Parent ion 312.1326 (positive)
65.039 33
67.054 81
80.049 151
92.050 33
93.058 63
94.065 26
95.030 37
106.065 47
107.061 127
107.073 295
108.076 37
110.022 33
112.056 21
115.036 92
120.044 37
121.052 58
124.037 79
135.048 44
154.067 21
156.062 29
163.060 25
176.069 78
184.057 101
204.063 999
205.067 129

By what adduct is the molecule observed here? [M+H]+. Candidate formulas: C15H16F3N3O (+2.5 ppm), C12H18ClN7O (-2.6 ppm), C17H17N3O3 (-5.4 ppm), C14H18FN3O4 (-9.0 ppm); 36 CHNOPSFCl formulas within 10 ppm. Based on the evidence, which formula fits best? C15H16F3N3O. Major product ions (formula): 204.063 C9H9F3NO+, 184.057 C9H8F2NO+, 176.069 C8H9F3N+, 121.052 C7H7NO+, 107.073 C7H9N+, 107.061 C6H7N2+, 93.058 C6H7N+, 80.049 C5H6N+. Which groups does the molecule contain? amide; pyridine; trifluoromethyl. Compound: 2,5-dimethyl-N-[(pyridin-4-yl)methyl]-1-(2,2,2-trifluoroethyl)-1H-pyrrole-3-carboxamide. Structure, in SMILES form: Cc1cc(C(=O)NCc2ccncc2)c(C)n1CC(F)(F)F. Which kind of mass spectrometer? Bruker timsTOF Pro 2. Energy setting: 60 eV. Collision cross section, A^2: 176.5.
